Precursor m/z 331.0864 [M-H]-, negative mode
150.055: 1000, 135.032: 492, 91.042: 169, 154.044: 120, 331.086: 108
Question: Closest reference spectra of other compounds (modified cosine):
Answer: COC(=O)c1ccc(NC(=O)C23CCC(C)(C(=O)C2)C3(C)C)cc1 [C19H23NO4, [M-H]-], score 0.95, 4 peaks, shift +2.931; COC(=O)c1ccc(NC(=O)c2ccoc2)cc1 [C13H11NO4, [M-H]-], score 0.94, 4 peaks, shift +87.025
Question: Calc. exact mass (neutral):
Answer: 332.0943
Question: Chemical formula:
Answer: C15H16N4O3S
Question: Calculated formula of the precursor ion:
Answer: C15H15N4O3S-
Question: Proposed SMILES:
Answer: O=C(OC)c1ccc(NC(=O)Nc2c3c(nn2C)CSC3)cc1
Question: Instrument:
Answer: Orbitrap ID-X
Question: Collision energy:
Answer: stepped or merged NCE 15/20/60
